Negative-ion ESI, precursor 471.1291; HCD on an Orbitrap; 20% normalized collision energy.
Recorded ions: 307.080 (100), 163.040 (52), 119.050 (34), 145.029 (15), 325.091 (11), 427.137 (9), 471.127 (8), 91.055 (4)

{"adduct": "[M-H]-", "candidate_formulas": "C24H24O10 (-1.2 ppm), C14H30FO14P (+1.4 ppm), C19H24ClF2N6O2P (+1.9 ppm); 193 CHNOPSFCl formulas within 5 ppm", "formula": "C24H24O10", "fragments": "427.137 C23H23O8-; 325.091 C15H17O8-; 307.080 C15H15O7-; 163.040 C9H7O3-; 145.029 C9H5O2-; 119.050 C8H7O-; 91.055 C7H7-", "diagnostic_ions": "163.040 = coumarate", "class": "Fatty Acyls / Fatty acyl glycosides", "groups": "carboxylic acid; ester; phenol; alcohol; glycoside; benzene ring", "smiles": "C(=CC(=O)OCC1OC(OC(=Cc2ccccc2)C(=O)O)C(O)C(O)C1O)c1ccc(O)cc1"}
